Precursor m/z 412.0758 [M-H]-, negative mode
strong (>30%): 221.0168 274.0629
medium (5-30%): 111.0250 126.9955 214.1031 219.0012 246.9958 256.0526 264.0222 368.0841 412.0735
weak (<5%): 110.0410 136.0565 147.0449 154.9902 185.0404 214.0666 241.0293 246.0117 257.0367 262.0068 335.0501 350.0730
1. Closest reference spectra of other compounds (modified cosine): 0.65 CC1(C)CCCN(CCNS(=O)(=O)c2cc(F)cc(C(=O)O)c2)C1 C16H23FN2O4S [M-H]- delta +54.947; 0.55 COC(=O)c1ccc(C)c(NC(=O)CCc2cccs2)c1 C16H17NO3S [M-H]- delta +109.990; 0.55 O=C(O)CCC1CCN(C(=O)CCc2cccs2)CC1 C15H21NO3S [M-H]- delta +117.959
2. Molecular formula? C22H17ClFNO4
3. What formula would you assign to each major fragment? 368.0841 C21H16ClFNO2-; 274.0629 C15H13ClNO2-; 264.0222 C16H7ClNO-; 126.9955 C6H4ClO-; 111.0250 C6H4FO-
4. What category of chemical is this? Benzoic acids and derivatives
5. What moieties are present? carboxylic acid, amide, benzene ring, aryl fluoride, aryl chloride
6. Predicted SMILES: CC(NC(=O)c1cc(Cl)ccc1Oc1ccc(F)cc1)c1ccc(C(=O)O)cc1
7. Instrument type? Orbitrap ID-X
8. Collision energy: NCE 30%
